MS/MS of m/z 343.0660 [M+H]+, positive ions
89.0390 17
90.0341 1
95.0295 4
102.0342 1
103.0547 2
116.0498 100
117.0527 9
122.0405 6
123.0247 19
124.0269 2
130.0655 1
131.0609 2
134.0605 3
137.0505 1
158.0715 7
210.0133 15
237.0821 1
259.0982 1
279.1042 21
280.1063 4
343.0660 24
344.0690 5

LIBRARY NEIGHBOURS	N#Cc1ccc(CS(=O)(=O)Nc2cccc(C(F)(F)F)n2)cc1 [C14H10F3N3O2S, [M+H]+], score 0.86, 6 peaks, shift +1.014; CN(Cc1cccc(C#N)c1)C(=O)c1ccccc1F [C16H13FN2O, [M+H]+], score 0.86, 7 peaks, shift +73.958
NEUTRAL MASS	342.0587
CANDIDATE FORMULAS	C16H11FN4O2S (+0.1 ppm), C11H14F3N2O5P (-1.5 ppm), C11H15FO11 (-3.3 ppm), C10H19ClF4N2S2 (-7.9 ppm), C11H18O10S (-9.8 ppm); 124 CHNOPSFCl formulas within 10 ppm
FORMULA	C16H11FN4O2S
FRAGMENTS	210.0133 C8H5FN3OS+, 116.0498 C8H6N+, 95.0295 C6H4F+, 89.0390 C7H5+
SMILES	N#Cc1ccccc1CS(=O)(=O)c1nnc(-c2ccccc2F)[nH]1
NAME	2-({[5-(2-fluorophenyl)-4H-1,2,4-triazol-3-yl]sulfonyl}methyl)benzonitrile
INSTRUMENT	Bruker timsTOF Pro 2
COLLISION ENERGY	stepped 20/40/60 eV
CCS	172.8
